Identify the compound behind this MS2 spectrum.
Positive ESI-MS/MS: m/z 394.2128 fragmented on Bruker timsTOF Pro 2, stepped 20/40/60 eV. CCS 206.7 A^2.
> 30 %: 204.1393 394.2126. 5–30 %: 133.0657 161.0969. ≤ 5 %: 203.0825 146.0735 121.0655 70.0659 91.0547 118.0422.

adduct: [M+H]+
formula: C23H27N3O3
smiles: CCn1c(CN2CCC(c3cccc(OC)c3)CC2)nc2cc(C(=O)O)ccc21
name: 1-ethyl-2-{[4-(3-methoxyphenyl)piperidin-1-yl]methyl}-1H-1,3-benzodiazole-5-carboxylic acid
